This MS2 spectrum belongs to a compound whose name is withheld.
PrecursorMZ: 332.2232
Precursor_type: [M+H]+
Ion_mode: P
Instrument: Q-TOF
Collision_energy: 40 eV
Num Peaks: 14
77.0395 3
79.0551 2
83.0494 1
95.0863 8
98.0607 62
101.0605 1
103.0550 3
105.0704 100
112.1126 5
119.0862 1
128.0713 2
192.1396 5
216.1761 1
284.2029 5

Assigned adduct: [M+H]+. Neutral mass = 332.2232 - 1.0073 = 331.2159 Da.
Within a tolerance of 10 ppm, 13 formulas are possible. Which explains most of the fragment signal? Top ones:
C20H29NO3 +3.6 ppm, 100%
C14H30N5O2P +6.7 ppm, 99%
C15H27F2N5O -7.4 ppm, 96%
C13H26FN7O2 +8.2 ppm, 99%
Parsimony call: C20H29NO3 (+3.6 ppm, RDBE 7) beats C14H30N5O2P, which covers the fragments equally but needs more heteroatom kinds.
Fragment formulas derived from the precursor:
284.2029 C19H26NO+, loss of CH4O2
192.1396 C12H18NO+, loss of C8H12O2
112.1126 C7H14N+, loss of C13H16O3
105.0704 C8H9+, loss of C12H21NO3
98.0607 C5H8NO+, loss of C15H22O2
95.0863 C7H11+, loss of C13H19NO3
In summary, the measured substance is Cc1ccccc1C1(CNC(=O)C2(O)CCOCC2)CCCCC1, of composition C20H29NO3.
